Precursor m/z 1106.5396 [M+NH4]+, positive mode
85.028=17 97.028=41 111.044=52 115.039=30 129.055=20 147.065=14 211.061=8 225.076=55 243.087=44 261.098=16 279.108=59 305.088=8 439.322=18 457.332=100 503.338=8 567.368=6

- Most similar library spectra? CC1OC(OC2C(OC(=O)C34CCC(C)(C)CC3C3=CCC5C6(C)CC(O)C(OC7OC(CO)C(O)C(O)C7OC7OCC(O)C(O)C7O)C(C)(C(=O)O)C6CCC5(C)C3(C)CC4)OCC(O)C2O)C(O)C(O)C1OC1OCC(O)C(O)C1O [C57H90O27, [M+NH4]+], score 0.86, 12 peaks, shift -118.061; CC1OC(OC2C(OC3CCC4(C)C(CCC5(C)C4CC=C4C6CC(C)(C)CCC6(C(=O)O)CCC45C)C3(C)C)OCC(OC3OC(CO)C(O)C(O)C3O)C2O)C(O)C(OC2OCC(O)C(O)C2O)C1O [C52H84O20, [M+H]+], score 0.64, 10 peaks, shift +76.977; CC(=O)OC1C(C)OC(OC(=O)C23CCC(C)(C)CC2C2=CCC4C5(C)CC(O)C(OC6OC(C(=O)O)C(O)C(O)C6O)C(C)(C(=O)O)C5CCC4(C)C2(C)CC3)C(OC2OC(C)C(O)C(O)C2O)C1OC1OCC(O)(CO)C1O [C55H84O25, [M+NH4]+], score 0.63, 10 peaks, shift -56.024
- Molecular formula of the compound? C52H80O24
- Write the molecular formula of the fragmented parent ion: C52H84NO24+
- Which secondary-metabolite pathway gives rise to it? Terpenoids; Triterpenoids
- Which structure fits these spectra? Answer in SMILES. CC1OC(OC2C(OC(=O)C34CCC(C)(C)CC3C3=CCC5C6(C)CC(O)C(OC7OC(C(=O)O)C(O)C(O)C7O)C(C)(C(=O)O)C6CCC5(C)C3(C)CC4)OCC(O)C2O)C(O)C(O)C1OC1OCC(O)C(O)C1O
- Structure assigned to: 3-GluA-28-Xyl(1-4)Rha(1-2)Ara Medicagenic acid (NMR)
- Characteristic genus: Medicago
- Which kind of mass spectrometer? Orbitrap ID-X
- Collision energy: NCE 20%
